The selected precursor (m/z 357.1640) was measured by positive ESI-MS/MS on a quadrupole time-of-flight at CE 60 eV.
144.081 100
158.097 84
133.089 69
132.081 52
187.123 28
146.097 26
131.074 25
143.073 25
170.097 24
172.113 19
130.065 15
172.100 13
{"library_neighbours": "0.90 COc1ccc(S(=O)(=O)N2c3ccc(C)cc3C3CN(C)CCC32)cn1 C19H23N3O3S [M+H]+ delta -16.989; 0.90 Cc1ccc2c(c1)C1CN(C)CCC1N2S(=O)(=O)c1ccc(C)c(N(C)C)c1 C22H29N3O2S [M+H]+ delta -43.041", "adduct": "[M+H]+", "neutral_mass": "356.1558", "formula": "C20H24N2O2S", "fragments": "187.123 C12H15N2+, 158.097 C11H12N+, 146.097 C10H12N+, 144.081 C10H10N+, 143.073 C10H9N+, 133.089 C9H11N+, 132.081 C9H10N+, 131.074 C9H9N+", "name": "2,8-dimethyl-5-(4-methylbenzenesulfonyl)-1H,2H,3H,4H,4aH,5H,9bH-pyrido[4,3-b]indole", "smiles": "c1cc(C)ccc1S(=O)(=O)N1c2ccc(C)cc2C2CN(C)CCC21"}
